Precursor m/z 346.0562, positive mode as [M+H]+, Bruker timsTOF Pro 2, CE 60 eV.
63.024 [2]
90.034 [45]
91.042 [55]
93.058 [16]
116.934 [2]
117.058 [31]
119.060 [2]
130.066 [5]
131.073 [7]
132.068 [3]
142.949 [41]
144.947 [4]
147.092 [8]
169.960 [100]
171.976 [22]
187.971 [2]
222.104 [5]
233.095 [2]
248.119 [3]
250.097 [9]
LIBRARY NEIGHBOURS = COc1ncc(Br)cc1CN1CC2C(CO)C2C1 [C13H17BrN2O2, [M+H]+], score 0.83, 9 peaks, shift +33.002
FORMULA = C16H16BrN3O
GROUPS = amide; pyridine; aryl bromide
SMILES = Cc1ccc(Br)c(C(=O)Nc2nccc(C)c2C2CC2)n1
